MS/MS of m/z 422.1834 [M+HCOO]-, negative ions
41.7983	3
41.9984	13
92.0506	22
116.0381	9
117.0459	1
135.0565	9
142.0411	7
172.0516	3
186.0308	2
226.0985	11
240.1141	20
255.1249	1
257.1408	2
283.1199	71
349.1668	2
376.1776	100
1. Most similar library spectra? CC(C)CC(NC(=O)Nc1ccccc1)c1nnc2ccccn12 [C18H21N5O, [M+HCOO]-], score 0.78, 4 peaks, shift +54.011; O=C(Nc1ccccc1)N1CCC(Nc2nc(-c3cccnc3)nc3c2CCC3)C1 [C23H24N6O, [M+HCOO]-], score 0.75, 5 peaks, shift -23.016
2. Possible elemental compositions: C21H23N5O2 (+0.1 ppm), C10H28FN7O5S (-1.2 ppm), C16H24ClN9 (+2.3 ppm), C12H29ClFN5O5 (+2.8 ppm); 30 CHNOPSFCl formulas within 5 ppm
3. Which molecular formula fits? C21H23N5O2
4. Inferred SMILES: O=C(c1ccc2nc[nH]c2c1)N1CCC(Cn2nc3c(cc2=O)CCC3)CC1
5. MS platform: Orbitrap ID-X, MSn scans merged into one pseudo-MS2
6. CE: stepped or merged NCE 15/20/40/60
